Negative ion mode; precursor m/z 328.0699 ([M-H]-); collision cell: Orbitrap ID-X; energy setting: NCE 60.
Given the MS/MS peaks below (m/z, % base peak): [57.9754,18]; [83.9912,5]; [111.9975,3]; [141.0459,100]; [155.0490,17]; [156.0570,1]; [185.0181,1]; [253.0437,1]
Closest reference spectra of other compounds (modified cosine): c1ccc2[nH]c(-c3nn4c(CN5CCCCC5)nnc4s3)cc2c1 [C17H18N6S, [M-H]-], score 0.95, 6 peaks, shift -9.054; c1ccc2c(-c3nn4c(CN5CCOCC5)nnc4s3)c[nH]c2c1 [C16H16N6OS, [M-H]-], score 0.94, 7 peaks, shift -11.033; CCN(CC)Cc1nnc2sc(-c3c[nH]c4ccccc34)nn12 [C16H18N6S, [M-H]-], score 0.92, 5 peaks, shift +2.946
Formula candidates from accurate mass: C11H12FN5O6 (0.0 ppm), C15H15N5S2 (+0.9 ppm), C12H16FN5OS2 (-2.6 ppm), C13H19Cl2F2NO2 (+3.3 ppm), C12H19ClF2NO3P (+3.8 ppm); 36 CHNOPSFCl formulas within 5 ppm
Elemental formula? C15H15N5S2
Which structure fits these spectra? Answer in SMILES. CCCSCc1nnc2sc(-c3cc4ccccc4[nH]3)nn12
